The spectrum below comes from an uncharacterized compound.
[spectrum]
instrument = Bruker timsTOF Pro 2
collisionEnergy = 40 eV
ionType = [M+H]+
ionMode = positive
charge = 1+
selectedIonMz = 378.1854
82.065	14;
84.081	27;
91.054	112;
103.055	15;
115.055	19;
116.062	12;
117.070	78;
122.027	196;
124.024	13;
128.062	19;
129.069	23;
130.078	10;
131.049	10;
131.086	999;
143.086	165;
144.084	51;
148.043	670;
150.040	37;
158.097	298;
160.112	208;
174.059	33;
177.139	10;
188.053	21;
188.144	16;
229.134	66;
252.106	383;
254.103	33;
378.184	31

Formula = C19H27N3O3S
Smiles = CCS(=O)(=O)N1CCC(c2ccccc2)(c2nc(C(C)(C)C)no2)CC1
